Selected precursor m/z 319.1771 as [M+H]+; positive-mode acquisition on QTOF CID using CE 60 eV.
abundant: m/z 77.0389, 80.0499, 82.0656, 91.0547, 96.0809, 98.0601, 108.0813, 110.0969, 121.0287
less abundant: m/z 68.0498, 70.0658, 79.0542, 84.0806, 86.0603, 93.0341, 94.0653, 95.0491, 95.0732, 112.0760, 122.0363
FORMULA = C16H22N4O3
GROUPS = alcohol; methoxy; tertiary amine; benzene ring; pyrrolidine
NAME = 1-[2-(2-methoxyphenoxy)ethyl]-3-[(1H-1,2,3-triazol-1-yl)methyl]pyrrolidin-3-ol
SMILES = n1ccn(CC2(O)CCN(CCOc3ccccc3OC)C2)n1
